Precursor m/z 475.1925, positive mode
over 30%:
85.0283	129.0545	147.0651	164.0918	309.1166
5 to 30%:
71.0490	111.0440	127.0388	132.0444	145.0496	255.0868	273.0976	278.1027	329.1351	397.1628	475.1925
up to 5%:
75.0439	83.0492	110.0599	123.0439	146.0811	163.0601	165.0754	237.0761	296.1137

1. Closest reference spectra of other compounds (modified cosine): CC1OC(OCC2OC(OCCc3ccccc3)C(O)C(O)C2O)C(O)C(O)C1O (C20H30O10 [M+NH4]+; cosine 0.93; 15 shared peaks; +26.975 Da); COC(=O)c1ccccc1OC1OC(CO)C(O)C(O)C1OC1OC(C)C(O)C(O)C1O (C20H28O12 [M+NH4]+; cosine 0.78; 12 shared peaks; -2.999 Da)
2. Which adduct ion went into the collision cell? [M+NH4]+
3. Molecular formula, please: C20H27NO11
4. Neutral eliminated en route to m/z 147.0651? C14H20N2O7
5. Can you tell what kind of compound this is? Organooxygen compounds / Carbohydrates and carbohydrate conjugates
6. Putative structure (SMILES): CC1OC(OC2C(OC(C#N)c3ccc(O)cc3)OC(CO)C(O)C2O)C(O)C(O)C1O
7. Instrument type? Orbitrap ID-X
8. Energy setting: NCE 15%
